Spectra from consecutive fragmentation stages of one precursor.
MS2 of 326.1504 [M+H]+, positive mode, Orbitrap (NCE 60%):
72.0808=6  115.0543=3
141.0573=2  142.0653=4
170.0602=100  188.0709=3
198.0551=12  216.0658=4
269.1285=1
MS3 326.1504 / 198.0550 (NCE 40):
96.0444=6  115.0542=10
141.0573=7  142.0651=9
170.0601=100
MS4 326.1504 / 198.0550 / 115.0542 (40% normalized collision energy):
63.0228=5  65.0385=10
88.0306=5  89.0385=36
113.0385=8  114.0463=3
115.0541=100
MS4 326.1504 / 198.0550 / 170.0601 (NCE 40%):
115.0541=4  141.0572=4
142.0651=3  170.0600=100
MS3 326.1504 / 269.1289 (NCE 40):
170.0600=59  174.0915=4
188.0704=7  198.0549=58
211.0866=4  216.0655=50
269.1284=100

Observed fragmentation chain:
C18H20N3O3+, minus C6H12N2O gives C12H8NO2+, minus CO gives C11H8NO+
C18H20N3O3+, minus C2H3NO gives C16H17N2O2+
FORMULA: C18H19N3O3
SMILES: CC1CN(C(=O)c2cccc(Oc3ccccn3)c2)CC(=O)N1C
